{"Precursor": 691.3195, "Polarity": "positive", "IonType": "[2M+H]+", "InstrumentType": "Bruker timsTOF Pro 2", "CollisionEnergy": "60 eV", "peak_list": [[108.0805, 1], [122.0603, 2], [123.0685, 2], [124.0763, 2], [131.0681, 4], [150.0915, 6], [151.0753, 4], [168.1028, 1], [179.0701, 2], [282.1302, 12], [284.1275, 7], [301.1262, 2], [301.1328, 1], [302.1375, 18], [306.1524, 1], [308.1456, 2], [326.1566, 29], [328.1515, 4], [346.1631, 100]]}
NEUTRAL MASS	345.1552
FORMULA	C17H22F3NO3
FRAGMENTS	326.1566 C17H22F2NO3+; 284.1275 C17H18NO3+; 282.1302 C15H18F2NO2+
RDBE	6
NAME	rac-(1R,2R)-N-[4-(2-hydroxyethoxy)-3-methylphenyl]-2-(trifluoromethyl)cyclohexane-1-carboxamide
SMILES	c1cc(OCCO)c(C)cc1NC(=O)C1CCCCC1C(F)(F)F
